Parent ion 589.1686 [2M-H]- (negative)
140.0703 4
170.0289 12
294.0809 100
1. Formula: C14H17NO4S
2. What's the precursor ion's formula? C28H33N2O8S2-
3. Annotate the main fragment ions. 294.0809 C14H16NO4S-, 170.0289 C7H8NO2S-, 140.0703 C7H10NO2-
4. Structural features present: carboxylic acid; sulfonamide; benzene ring
5. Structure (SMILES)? O=C(O)C1CC1C1CC1NS(=O)(=O)Cc1ccccc1
6. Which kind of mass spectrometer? Bruker timsTOF Pro 2
7. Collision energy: 20 eV
8. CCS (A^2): 226.4
